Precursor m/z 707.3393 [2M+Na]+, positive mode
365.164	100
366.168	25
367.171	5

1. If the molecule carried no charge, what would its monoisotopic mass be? 342.1744
2. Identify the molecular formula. C20H23FN2O2
3. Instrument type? Bruker timsTOF Pro 2
4. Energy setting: 40 eV
5. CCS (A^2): 273.6
